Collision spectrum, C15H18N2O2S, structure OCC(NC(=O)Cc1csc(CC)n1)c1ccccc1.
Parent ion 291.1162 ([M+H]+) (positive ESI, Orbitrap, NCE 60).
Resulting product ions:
INTENSE [>30%]:
70.995, 103.054, 126.037
MODERATE [5-30%]:
44.979, 79.054, 91.054, 95.049, 120.081, 121.065, 144.048, 154.032
FAINT [<5%]:
56.049, 93.070, 105.045, 153.048
